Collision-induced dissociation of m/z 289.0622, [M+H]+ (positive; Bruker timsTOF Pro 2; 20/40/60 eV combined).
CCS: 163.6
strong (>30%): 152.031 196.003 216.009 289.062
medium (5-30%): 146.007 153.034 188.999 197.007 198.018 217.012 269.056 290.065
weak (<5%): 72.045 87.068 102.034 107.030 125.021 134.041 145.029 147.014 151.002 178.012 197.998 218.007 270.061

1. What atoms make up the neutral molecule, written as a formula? C12H11F3N2OS
2. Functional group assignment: amide; nitrile; thioether; benzene ring; trifluoromethyl
3. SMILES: CCNC(=O)CSc1ccc(C#N)c(C(F)(F)F)c1
